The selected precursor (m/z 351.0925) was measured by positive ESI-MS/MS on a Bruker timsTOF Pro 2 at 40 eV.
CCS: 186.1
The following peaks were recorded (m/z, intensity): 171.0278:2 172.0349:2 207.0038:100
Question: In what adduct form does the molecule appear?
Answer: [M+H]+
Question: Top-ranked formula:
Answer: C17H19ClN2O2S
Question: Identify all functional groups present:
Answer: amide; tertiary amine; benzene ring; morpholine; thiophene; aryl chloride
Question: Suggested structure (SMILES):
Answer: CNC(=O)C1CN(Cc2ccc(-c3cccc(Cl)c3)s2)CCO1
